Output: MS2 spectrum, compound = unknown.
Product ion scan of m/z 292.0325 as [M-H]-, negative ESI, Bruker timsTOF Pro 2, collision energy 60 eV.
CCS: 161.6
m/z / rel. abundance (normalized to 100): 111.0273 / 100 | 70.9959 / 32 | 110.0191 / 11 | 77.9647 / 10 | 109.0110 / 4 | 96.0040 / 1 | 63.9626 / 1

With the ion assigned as [M-H]-, the free molecule has mass 292.0325 + 1.0073 = 293.0398.
Within 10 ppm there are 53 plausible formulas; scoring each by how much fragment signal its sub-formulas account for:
C8H9F2N5O3S +1.2 ppm, 100%
C10H15NO5S2 +2.1 ppm, 100%
C12H12N3O2PS +3.4 ppm, 100%
C11H8FN5O2S +5.1 ppm, 100%
C7H13F2NO7S +5.8 ppm, 100%
Fragment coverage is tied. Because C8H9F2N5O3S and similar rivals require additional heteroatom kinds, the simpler C10H15NO5S2 is chosen (+2.1 ppm; RDBE 4).
Fragments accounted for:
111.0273 C6H7S-, loss of C4H7NO5S
110.0191 C6H6S-, loss of C4H8NO5S
109.0110 C6H5S-, loss of C4H9NO5S
77.9647 NO2S-, loss of C10H14O3S
Matched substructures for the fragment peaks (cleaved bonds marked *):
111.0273 *c1sc(C)cc1C
110.0191 *c1sc(C)cc1C
109.0110 *c1sc(C)cc1C
77.9647 *NS(*)(=O)=O
Match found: C10H15NO5S2 / COCC(NS(=O)(=O)c1sc(C)cc1C)C(=O)O
